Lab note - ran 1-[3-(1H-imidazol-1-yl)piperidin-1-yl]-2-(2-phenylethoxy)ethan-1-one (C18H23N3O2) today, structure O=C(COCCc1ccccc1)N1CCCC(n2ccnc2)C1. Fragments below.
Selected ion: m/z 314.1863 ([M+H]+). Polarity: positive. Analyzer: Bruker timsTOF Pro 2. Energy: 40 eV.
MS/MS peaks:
ions = [
    (77.039,3,"C6H5+"),
    (79.055,4,"C6H7+"),
    (84.081,6,"C5H10N+"),
    (98.097,8,"C6H12N+"),
    (103.055,3,"C8H7+"),
    (105.071,100,"C8H9+"),
    (246.149,2,"C15H20NO2+")
]
